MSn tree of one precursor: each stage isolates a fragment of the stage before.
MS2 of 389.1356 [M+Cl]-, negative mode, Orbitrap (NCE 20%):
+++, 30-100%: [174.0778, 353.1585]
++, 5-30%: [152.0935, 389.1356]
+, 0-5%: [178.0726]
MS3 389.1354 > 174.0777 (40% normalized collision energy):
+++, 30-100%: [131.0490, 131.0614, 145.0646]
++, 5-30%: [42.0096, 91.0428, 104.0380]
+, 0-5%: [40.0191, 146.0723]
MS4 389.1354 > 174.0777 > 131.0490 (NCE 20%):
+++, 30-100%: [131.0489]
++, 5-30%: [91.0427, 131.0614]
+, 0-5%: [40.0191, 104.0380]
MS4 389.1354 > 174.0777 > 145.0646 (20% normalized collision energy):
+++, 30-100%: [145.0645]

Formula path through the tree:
C15H18ClN10O- -(C7H10ClN5O)-> C8H8N5- -(CH3N2)-> C7H5N3-
C15H18ClN10O- -(C7H10ClN5O)-> C8H8N5- -(HN2)-> C8H7N3-
Empirical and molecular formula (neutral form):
C15H18N10O
Propose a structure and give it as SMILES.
Cc1nnnn1-c1cccc(NC(=O)NC2CCc3nnnn3CC2)c1
